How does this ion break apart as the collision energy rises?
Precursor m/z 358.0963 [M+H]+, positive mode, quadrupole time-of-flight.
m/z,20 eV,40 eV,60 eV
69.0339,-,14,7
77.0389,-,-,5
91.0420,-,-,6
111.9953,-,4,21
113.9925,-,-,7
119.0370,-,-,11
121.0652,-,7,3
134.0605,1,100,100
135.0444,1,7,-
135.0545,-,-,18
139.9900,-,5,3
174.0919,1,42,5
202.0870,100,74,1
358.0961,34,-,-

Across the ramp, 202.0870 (C12H12NO2+) is the base peak at the low end and 134.0605 (C8H8NO+) at the high end.
Formula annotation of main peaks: 202.0870 C12H12NO2+; 174.0919 C11H12NO+; 135.0545 C7H7N2O+; 134.0605 C8H8NO+; 111.9953 C5H3ClN+
Formula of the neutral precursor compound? C18H16ClN3O3
Structure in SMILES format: c1cc(Cl)cc(C(=O)NCCc2coc(-c3ccc(OC)cc3)n2)n1
